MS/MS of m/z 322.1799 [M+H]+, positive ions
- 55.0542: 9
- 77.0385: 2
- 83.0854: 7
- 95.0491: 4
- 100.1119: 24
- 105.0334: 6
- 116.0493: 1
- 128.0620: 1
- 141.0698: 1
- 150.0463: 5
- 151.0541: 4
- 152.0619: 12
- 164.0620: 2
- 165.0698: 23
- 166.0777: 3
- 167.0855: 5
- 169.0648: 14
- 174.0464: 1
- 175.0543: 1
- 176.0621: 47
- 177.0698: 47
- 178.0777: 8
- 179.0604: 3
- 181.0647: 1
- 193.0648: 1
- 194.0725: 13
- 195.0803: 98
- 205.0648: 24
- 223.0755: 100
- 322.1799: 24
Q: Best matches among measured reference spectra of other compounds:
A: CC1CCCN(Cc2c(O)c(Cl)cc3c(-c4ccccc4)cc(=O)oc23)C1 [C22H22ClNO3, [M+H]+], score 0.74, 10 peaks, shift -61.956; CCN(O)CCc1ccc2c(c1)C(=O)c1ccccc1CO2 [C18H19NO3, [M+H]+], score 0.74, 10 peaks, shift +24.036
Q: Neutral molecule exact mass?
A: 321.1729
Q: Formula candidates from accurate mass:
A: C21H23NO2 (-0.8 ppm), C16H24ClN5 (+1.9 ppm), C8H22F3N7O3 (-3.1 ppm), C16H26F3NS (-3.7 ppm); 14 CHNOPSFCl formulas within 5 ppm
Q: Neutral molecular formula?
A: C21H23NO2
Q: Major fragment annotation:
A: 223.0755 C15H11O2+; 205.0648 C15H9O+; 195.0803 C14H11O+; 177.0698 C14H9+; 176.0621 C14H8+; 169.0648 C12H9O+; 165.0698 C13H9+; 100.1119 C6H14N+
Q: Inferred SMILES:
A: O=C1c2ccccc2C(O)(Cc2ccccc2)N1C1CCCCC1
Q: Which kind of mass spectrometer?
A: Orbitrap ID-X, MSn scans merged into one pseudo-MS2
Q: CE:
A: stepped or merged NCE 15/20/30/40/60
